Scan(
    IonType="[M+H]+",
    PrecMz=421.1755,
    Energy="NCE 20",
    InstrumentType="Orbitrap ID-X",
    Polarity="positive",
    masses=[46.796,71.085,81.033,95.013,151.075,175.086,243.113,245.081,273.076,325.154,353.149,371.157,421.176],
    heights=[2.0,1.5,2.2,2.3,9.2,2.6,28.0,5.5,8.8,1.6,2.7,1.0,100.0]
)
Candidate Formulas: C16H34ClO8P (+0.6 ppm), C24H24N2O5 (-0.7 ppm), C14H30F2N4O4S2 (+1.4 ppm), C16H29Cl2F3N4O (+2.8 ppm); 83 CHNOPSFCl formulas within 5 ppm
Formula: C24H24N2O5
Fragments: 243.113 C14H15N2O2+, 151.075 C9H11O2+
Smiles: COc1ccc(CC(=O)Nc2ccc3c(c2)CN(C(=O)c2ccco2)CC3)cc1OC
